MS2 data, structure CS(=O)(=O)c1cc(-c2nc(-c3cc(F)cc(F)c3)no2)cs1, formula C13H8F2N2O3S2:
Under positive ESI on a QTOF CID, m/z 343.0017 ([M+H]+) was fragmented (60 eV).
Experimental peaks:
68.9800: I = 8; 69.9889: I = 6; 81.9873: I = 64 [C4H2S+]; 97.9814: I = 6; 109.9821: I = 100; 188.9682: I = 34
CCS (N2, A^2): 177.8
